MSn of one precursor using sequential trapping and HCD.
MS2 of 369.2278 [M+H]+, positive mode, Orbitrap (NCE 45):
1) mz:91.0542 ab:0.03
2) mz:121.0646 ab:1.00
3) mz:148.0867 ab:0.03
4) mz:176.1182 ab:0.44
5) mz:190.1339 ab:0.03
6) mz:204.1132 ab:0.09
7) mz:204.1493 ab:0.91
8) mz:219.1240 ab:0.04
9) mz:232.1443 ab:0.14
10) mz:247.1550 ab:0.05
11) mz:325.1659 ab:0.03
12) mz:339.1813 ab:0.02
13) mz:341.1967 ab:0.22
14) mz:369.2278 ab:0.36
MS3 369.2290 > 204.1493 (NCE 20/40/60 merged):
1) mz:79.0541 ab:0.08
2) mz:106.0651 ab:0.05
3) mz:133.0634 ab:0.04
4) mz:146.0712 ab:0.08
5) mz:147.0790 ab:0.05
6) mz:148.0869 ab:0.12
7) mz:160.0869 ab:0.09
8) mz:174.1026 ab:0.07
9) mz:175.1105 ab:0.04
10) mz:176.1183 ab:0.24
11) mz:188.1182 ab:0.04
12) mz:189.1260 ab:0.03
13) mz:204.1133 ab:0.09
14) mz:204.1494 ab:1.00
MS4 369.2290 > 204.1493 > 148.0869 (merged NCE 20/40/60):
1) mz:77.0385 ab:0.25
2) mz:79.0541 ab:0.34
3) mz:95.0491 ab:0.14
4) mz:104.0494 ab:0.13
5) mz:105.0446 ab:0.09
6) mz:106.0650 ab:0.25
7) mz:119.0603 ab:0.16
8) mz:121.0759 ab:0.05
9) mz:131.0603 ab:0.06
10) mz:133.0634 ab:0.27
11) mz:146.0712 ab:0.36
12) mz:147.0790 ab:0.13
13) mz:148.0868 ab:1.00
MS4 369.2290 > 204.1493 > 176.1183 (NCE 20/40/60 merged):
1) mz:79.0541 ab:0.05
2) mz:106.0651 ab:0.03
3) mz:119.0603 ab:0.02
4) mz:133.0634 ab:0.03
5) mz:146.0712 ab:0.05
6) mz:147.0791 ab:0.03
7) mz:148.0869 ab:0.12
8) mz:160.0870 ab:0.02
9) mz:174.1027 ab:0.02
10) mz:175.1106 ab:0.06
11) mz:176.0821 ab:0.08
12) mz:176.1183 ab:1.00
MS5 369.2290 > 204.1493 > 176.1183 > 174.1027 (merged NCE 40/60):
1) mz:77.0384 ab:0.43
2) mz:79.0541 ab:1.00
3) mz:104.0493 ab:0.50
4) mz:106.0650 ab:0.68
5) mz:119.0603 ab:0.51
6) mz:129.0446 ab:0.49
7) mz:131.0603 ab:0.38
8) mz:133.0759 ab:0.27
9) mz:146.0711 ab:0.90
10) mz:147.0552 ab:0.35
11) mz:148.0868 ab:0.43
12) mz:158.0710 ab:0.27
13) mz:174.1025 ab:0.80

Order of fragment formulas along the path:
C21H29N4O2+ -(C9H11NO2)-> C12H18N3+ -(C4H8)-> C8H10N3+
C21H29N4O2+ -(C9H11NO2)-> C12H18N3+ -(C2H4)-> C10H14N3+ -(H2)-> C10H12N3+
Give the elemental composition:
C21H28N4O2
Give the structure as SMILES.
CCN(CC)c1ncc2c(n1)CCC(C(=O)NCc1cccc(OC)c1)C2
What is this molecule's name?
2-(DIETHYLAMINO)-N-[(3-METHOXYPHENYL)METHYL]-5,6,7,8-TETRAHYDROQUINAZOLINE-6-CARBOXAMIDE
